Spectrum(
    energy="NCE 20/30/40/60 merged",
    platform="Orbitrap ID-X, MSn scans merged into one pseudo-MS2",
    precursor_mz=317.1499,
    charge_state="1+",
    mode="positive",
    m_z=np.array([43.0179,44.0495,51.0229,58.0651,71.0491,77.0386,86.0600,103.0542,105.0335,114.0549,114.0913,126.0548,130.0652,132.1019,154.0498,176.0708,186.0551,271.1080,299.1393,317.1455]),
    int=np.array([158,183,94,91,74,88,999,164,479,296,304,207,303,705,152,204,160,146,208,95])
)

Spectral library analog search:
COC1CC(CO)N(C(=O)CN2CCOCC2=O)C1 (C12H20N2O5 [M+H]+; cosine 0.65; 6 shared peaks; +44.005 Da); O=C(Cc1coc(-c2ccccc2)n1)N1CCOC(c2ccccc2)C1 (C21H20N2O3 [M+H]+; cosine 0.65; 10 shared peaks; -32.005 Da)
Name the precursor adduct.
[M+H]+
Neutral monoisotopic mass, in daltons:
316.1423
Formula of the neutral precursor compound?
C17H20N2O4
What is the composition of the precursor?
C17H21N2O4+
What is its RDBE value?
9
What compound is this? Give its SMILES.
O=C(Cc1cc(-c2ccccc2)on1)N1CCOCC1CCO
